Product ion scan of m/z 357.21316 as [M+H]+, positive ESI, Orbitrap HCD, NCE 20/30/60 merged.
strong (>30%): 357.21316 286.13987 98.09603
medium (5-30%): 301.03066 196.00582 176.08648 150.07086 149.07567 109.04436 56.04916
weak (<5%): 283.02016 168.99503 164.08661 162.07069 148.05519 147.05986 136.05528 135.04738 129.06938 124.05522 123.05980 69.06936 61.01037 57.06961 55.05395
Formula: C22H26F2N2
Smiles: Fc1ccc(C2CCCN(CCN3CCCC3)c3cc(F)ccc32)cc1
